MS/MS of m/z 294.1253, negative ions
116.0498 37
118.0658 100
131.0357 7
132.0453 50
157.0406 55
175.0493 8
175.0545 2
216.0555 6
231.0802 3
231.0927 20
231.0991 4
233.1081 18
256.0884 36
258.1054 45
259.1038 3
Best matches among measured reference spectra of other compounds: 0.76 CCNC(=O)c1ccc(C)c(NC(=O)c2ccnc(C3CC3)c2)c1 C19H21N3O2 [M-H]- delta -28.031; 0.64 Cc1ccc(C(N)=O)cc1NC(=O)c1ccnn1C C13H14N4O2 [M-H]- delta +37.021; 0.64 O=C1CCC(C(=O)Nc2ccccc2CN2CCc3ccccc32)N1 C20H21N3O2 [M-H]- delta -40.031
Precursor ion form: [M-H]-
Give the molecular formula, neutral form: C17H17N3O2
Major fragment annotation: 233.1081 C16H13N2-; 231.0927 C16H11N2-; 175.0493 C9H7N2O2-; 157.0406 C9H5N2O-; 132.0453 C8H6NO-; 131.0357 C8H5NO-; 118.0658 C8H8N-; 116.0498 C8H6N-
functional_groups: amide; benzene ring; pyridine
What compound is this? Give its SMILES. Cc1ccc(C(N)=O)cc1NC(=O)c1ccnc(C2CC2)c1
Instrument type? Bruker timsTOF Pro 2
Energy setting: 60 eV
Collision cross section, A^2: 176.8
